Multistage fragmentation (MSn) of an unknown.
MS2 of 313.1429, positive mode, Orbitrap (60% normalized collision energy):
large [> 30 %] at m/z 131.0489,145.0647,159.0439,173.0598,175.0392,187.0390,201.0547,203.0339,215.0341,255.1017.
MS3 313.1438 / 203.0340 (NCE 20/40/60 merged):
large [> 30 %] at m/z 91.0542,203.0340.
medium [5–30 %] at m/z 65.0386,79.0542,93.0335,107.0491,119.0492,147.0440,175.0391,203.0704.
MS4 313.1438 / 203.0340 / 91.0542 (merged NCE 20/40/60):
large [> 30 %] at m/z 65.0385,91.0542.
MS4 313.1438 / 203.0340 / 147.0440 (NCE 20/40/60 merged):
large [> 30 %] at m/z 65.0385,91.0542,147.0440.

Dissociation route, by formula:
C19H21O4+, minus C8H14 gives C11H7O4+, minus C2O2 gives C9H7O2+
{"adduct": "[M+H]+", "formula": "C19H20O4", "smiles": "c12c(c(O)c3ccc(=O)oc3c1C(C)(C)C=C)C=CC(C)(C)O2", "name": "nor-Dentatin"}
